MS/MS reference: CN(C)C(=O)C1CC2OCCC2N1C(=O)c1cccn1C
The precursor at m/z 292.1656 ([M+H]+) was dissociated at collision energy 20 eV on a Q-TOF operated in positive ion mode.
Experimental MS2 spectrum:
{"peaks": [[219.1138, 1000], [108.0450, 649], [247.1087, 63], [211.1084, 26]]}
